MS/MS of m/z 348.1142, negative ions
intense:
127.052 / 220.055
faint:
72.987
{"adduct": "[M-H]-", "candidate_formulas": "C10H23NO12 (-1.6 ppm), C15H19N5O3S (+1.8 ppm), C14H21ClF5NO (-4.9 ppm), C8H22ClFN7O3P (+5.9 ppm); 80 CHNOPSFCl formulas within 10 ppm", "formula": "C15H19N5O3S", "smiles": "CCNC(=O)CNC(=O)Nc1nnc(Cc2cccc(OC)c2)s1", "name": "N-ethyl-2-[({5-[(3-methoxyphenyl)methyl]-1,3,4-thiadiazol-2-yl}carbamoyl)amino]acetamide", "instrument": "Bruker timsTOF Pro 2", "collision_energy": "20 eV", "ccs": "189.0"}
